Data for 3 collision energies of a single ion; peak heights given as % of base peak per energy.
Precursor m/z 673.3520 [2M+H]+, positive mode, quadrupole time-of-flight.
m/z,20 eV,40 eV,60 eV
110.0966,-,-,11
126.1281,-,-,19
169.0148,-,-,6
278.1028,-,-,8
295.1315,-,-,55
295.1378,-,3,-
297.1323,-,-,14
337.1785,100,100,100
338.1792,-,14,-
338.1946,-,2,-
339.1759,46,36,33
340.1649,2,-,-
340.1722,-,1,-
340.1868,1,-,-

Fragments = 337.1785 C17H26ClN4O+; 295.1315 C14H20ClN4O+; 126.1281 C8H16N+; 110.0966 C7H12N+
Formula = C17H25ClN4O
Smiles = CC(C)N1C2CCC1CN(C(=O)c1[nH]nc(C3CC3)c1Cl)CC2
